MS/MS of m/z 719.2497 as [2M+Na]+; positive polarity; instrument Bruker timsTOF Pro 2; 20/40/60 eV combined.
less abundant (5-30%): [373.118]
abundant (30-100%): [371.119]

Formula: C21H20N2OS
Fragments: 371.119 C21H20N2NaOS+
